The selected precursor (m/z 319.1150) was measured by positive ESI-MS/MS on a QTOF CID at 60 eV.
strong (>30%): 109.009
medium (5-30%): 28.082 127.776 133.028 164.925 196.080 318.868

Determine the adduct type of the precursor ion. [M+H]+. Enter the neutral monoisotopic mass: 318.1072. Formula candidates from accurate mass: C12H22Cl2F2N2O (0.0 ppm), C13H22N2O3S2 (+1.7 ppm), C13H25ClF2S2 (+7.2 ppm), C13H14F4N4O (-8.3 ppm); 62 CHNOPSFCl formulas within 10 ppm. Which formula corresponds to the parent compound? C13H22N2O3S2. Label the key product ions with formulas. 196.080 C10H14NOS+. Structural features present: amide; sulfonamide; thiophene. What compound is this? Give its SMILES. CN(C)S(=O)(=O)c1ccc(CCNC(=O)C(C)(C)C)s1.
